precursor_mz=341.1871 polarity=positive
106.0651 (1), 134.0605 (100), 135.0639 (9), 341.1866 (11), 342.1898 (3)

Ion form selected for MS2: [M+H]+
Q: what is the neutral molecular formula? C20H24N2O3
Fragmentation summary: 134.0605 C8H8NO+
Structure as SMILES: COc1cc2c(cc1OC)CCN(C(=O)CCc1ccccn1)CC2
MS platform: Bruker timsTOF Pro 2
Energy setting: 20 eV
CCS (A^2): 170.1
